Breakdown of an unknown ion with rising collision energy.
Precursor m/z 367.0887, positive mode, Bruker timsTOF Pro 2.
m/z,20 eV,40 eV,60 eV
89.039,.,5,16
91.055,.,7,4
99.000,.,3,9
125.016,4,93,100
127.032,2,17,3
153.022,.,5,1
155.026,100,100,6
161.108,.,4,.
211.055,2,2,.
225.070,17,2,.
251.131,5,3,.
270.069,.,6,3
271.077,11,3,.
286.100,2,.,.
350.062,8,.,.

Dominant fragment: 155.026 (C8H8ClO+) at low energy, 125.016 (C5H5N2S+) at high energy.
Name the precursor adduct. [M+H]+
Proposed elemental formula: C17H19ClN2O3S
Structure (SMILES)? COc1ccc(Cl)cc1CN1CCCc2ccc(S(N)(=O)=O)cc21
